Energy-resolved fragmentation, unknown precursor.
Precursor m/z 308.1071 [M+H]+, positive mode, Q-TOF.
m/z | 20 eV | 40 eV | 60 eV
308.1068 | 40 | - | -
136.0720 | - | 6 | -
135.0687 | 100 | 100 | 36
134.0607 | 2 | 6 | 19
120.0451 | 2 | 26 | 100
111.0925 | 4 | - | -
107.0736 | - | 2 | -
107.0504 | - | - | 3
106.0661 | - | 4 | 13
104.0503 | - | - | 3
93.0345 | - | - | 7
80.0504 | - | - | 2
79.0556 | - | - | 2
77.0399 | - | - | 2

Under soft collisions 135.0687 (C8H9NO+) leads; under hard collisions 120.0451 (C7H6NO+) leads.
{"fragments": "135.0687 C8H9NO+, 134.0607 C8H8NO+, 120.0451 C7H6NO+, 106.0661 C7H8N+", "formula": "C14H17N3O3S", "smiles": "c1(S(=O)(=O)N2CCOc3ccccc32)cn(C(C)C)cn1"}
